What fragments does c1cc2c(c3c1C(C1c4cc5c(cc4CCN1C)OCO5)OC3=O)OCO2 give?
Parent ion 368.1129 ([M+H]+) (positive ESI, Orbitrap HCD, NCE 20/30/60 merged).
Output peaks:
strong (>30%): 249.0544 307.0607 368.1127
medium (5-30%): 44.0495 165.0698 190.0864 191.0489 219.0441 221.0598 233.0597 261.0546 277.0497 279.0653 319.0606
weak (<5%): 176.0708 193.0648
